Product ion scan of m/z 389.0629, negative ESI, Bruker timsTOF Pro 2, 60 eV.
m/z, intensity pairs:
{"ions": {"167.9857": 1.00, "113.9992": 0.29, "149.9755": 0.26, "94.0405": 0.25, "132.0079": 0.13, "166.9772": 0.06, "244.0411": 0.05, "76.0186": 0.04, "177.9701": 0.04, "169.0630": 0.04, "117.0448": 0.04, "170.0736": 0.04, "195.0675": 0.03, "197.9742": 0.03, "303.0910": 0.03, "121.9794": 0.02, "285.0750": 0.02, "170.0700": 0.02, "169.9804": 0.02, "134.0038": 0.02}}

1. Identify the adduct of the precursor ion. [M-H]-
2. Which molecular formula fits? C18H13ClF2N4O2
3. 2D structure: O=C(Nc1ccc(Cl)c(OC(F)F)c1)c1cccc(Nc2ncccn2)c1
